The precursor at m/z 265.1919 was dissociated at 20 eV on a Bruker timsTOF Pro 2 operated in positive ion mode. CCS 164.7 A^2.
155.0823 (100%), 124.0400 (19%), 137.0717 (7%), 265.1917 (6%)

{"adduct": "[M+H]+", "formula": "C15H24N2O2", "fragments": "155.0823 C7H11N2O2+, 137.0717 C7H9N2O+, 124.0400 C6H6NO2+", "smiles": "CCc1nc(C(=O)N(C)C2CCC(CC)CC2)co1"}
